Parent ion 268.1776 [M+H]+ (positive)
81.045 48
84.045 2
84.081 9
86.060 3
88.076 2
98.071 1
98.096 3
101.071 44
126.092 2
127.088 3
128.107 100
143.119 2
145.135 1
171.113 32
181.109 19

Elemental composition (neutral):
C12H21N5O2
Candidate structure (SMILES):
CC(CN1CCOCC1)NC(=O)NCc1cc[nH]n1
Which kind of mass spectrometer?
Bruker timsTOF Pro 2
Collision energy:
40 eV
CCS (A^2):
160.5
